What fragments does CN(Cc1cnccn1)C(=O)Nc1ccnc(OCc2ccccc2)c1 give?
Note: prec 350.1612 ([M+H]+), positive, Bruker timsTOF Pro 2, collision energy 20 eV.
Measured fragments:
# MZ|int|annotation
227.0819|100|C13H11N2O2+
124.0872|52|C6H10N3+
91.0546|86|C7H7+
CCS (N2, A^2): 185.3
